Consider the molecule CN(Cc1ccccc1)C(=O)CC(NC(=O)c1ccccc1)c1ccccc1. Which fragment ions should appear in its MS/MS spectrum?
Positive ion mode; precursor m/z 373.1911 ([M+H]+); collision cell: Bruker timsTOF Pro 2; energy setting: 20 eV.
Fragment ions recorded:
91.0550 316 C7H7+
105.0341 82 C7H5O+
120.0815 121 C8H10N+
122.0970 353 C8H12N+
131.0498 223 C9H7O+
148.0765 43 C9H10NO+
210.0919 934 C14H12NO+
252.1026 999 C16H14NO2+
252.1371 149 C17H18NO+
253.1121 160 C16H15NO2+
373.1929 153 C24H25N2O2+
